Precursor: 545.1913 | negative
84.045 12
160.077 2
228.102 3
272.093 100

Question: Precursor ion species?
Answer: [2M-H]-
Question: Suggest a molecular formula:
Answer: C15H15NO4
Question: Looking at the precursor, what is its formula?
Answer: C30H29N2O8-
Question: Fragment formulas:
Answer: 272.093 C15H14NO4-; 228.102 C14H14NO2-; 84.045 C4H6NO-
Question: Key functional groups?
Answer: carboxylic acid, amide, benzene ring, furan
Question: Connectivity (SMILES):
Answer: O=C(O)C1CC1C(=O)NCc1oc2ccccc2c1C
Question: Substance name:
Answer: 2-{[(3-methyl-1-benzofuran-2-yl)methyl]carbamoyl}cyclopropane-1-carboxylic acid
Question: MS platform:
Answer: Bruker timsTOF Pro 2
Question: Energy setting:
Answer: 20/40/60 eV combined
Question: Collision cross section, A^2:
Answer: 226.8
